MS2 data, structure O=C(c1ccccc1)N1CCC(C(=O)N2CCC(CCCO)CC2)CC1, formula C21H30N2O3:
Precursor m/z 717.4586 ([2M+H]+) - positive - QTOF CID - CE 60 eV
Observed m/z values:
low: 253.190	253.194. mid: 188.108	216.100	237.200. high: 105.034	144.139	359.233.
